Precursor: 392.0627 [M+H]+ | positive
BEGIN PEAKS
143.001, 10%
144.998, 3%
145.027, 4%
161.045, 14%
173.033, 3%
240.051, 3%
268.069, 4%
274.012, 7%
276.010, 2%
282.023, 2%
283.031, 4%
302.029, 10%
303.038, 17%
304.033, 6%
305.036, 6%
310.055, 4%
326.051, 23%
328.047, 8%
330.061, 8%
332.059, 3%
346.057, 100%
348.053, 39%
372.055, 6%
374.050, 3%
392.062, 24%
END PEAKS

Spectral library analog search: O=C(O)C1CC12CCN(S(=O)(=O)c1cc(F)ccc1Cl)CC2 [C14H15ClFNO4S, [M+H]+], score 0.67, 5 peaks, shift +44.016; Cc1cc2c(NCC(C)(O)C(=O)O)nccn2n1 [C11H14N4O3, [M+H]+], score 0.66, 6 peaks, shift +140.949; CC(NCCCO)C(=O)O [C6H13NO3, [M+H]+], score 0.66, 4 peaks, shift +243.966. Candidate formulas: C15H13ClF3N3O4 (+1.9 ppm), C8H15F5N3O7P (-3.5 ppm), C22H9N5OS (+6.8 ppm), C10H16F2N3O9P (-9.7 ppm); 190 CHNOPSFCl formulas within 10 ppm. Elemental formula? C15H13ClF3N3O4. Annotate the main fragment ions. 346.057 C14H12ClF3N3O2+, 330.061 C14H12ClF3N3O+, 326.051 C14H11ClF2N3O2+, 304.033 C14H5F3N3O2+, 143.001 C5H4ClN2O+. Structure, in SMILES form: Clc1c(NCC(C)(O)C(=O)O)cnn(-c2cccc(C(F)(F)F)c2)c1=O. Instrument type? Bruker timsTOF Pro 2. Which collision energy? 40 eV. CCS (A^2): 186.2.
